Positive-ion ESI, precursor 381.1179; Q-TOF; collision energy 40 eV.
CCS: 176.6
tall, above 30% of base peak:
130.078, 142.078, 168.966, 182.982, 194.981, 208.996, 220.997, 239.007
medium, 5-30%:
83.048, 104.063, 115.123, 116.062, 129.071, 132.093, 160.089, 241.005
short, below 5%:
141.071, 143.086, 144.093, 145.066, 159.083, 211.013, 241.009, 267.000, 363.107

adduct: [M+H]+
fragments: 239.007 C11H12BrO+; 220.997 C11H10Br+; 208.996 C10H10Br+; 194.981 C9H8Br+; 182.982 C8H8Br+; 168.966 C7H6Br+; 142.078 C11H10+; 130.078 C10H10+
formula: C18H25BrN2O2
name: ({1-[4-(3-bromophenyl)oxane-4-carbonyl]pyrrolidin-3-yl}methyl)(methyl)amine
smiles: CNCC1CCN(C(=O)C2(c3cccc(Br)c3)CCOCC2)C1
